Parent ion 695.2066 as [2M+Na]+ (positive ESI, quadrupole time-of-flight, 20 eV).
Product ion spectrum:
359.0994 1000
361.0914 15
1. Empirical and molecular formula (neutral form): C17H15F3N2O2
